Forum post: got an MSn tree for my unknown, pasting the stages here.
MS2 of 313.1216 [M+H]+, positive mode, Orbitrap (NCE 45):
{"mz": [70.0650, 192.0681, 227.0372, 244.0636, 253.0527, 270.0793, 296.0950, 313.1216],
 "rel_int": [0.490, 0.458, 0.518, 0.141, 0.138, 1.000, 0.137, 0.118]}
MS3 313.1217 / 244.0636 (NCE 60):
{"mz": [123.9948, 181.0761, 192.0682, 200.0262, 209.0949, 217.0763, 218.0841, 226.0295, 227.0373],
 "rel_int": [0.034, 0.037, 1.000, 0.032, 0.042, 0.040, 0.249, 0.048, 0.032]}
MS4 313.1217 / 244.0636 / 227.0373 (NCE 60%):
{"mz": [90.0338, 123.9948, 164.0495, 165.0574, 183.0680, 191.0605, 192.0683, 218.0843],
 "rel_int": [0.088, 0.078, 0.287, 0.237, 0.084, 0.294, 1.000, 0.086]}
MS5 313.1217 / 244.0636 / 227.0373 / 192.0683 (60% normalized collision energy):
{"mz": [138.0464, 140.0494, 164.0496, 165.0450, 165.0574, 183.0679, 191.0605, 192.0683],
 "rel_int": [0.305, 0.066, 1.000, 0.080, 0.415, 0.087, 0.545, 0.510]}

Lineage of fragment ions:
C17H18ClN4+, minus C4H7N gives C13H11ClN3+, minus H3N gives C13H8ClN2+, minus Cl gives C13H8N2+
FORMULA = C17H17ClN4
SMILES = Clc1ccc2c(c1)N=C(N1CCNCC1)c1ccccc1N2
NAME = N-Desmethylclozapine
